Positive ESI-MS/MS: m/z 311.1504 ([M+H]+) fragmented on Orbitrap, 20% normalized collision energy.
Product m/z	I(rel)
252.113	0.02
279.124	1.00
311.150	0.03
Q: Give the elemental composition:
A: C17H18N4O2
Q: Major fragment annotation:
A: 279.124 C16H15N4O+
Q: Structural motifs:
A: methoxy, benzene ring, pyridine, pyrimidine
Q: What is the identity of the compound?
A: N-[2-Methoxy-2-(2-methoxyphenyl)ethyl]pyrido[3,4-d]pyrimidin-4-amine
Q: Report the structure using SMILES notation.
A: c1cccc(C(CNc2ncnc3cnccc23)OC)c1OC
